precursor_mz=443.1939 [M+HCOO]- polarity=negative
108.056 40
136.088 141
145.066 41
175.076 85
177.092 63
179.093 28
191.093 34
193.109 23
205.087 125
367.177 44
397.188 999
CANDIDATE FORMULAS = C21H26N4O4 (+0.7 ppm), C16H32F2N4OS2 (-7.2 ppm), C16H29ClF6N2 (+8.4 ppm); 86 CHNOPSFCl formulas within 10 ppm
FORMULA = C21H26N4O4
FRAGMENTS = 397.188 C21H25N4O4-, 205.087 C12H13O3-, 136.088 C7H10N3-
SMILES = Cc1nnc2n1CC(C(=O)NCC1(c3ccc4c(c3)OCO4)CCOCC1)CC2
INSTRUMENT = Bruker timsTOF Pro 2
COLLISION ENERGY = 40 eV
CCS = 201.4
